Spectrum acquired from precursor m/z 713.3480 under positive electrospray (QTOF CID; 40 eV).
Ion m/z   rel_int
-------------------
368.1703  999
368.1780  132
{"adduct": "[2M+Na]+", "formula": "C17H23N5O3", "fragments": "368.1703 C17H23N5NaO3+", "smiles": "c1(=O)n(CC(=O)N2CCCCC2Cn2cc(C)cn2)ccc(=O)n1C"}
